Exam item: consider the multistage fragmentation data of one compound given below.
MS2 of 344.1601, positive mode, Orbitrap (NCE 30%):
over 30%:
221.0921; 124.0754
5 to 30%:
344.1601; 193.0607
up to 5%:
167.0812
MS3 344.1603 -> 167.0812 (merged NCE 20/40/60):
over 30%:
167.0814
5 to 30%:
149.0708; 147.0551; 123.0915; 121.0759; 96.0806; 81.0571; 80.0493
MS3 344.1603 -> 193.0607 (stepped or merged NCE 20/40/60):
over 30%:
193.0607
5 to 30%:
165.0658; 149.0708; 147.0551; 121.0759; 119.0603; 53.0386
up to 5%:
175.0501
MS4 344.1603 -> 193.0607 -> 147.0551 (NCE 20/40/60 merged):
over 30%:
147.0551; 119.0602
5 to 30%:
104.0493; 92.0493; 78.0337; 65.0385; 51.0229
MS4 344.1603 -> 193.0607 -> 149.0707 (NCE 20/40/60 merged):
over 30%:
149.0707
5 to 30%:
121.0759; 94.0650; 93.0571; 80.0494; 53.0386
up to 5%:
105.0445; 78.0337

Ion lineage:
C18H22N3O4+ -(C10H11NO2)-> C8H11N2O2+
C18H22N3O4+ -(C9H13NO)-> C9H9N2O3+ -(CH2O2)-> C8H7N2O+
C18H22N3O4+ -(C9H13NO)-> C9H9N2O3+ -(CO2)-> C8H9N2O+
Ion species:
[M+H]+
Proposed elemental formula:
C18H21N3O4
Structure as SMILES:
CCOC(=O)c1cc(NC(=O)Nc2cccc(OC)c2)c(C)nc1C
